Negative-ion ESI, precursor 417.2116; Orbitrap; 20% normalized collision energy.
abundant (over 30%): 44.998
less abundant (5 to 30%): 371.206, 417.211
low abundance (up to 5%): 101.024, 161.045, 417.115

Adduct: [M+HCOO]-
Neutral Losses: CH2O2 (formic acid from the adduct) to 371.206
Formula: C19H32O7
Name: 3,5,5-Trimethyl-4-[3-(beta-D-glucopyranosyloxy)butyl]-2-cyclohexene-1-one
Smiles: C1(O)C(OC(C)CCC2C(C)=CC(=O)CC2(C)C)OC(CO)C(O)C1O
Reported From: Epimedium sagittatum, Epimedium grandiflorum
